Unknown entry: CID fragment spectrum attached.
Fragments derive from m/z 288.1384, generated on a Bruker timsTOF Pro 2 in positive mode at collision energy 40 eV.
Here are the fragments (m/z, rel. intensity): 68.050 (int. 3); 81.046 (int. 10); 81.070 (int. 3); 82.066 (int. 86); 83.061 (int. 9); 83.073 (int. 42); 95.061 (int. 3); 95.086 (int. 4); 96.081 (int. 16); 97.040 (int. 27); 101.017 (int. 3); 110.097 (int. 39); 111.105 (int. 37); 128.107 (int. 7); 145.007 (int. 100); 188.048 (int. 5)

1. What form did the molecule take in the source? [M+H]+
2. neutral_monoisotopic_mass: 287.1304
3. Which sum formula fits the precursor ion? C12H22N3O3S+
4. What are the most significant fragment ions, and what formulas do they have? 145.007 C4H5N2O2S+; 83.073 C5H9N+; 82.066 C5H8N+
5. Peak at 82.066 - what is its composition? C5H8N+
6. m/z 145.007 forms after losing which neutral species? C8H17NO
7. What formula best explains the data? C12H21N3O3S
8. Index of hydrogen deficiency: 4
9. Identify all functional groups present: methoxy; sulfonamide; pyrazole
10. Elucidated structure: COCC1CCCN(S(=O)(=O)c2ccnn2C)CC1
